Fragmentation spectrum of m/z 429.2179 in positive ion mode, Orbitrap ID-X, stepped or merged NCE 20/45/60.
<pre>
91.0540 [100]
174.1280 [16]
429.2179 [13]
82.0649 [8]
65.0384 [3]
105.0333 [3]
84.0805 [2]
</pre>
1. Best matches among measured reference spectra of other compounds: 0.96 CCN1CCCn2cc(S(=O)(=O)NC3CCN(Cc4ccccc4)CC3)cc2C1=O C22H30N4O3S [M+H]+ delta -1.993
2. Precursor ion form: [M+H]+
3. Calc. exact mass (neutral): 428.2100
4. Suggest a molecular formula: C27H28N2O3
5. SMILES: O=C(COc1ccc(C(=O)c2ccccc2)cc1)NC1CCN(Cc2ccccc2)CC1
6. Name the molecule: AdipoRon
